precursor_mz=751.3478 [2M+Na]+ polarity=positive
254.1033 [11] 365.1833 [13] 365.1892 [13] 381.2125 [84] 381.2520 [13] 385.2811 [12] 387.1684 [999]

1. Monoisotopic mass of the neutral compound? 364.1787
2. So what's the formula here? C22H24N2O3
3. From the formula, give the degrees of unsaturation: 12
4. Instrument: Bruker timsTOF Pro 2
5. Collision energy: 60 eV
6. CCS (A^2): 264.9
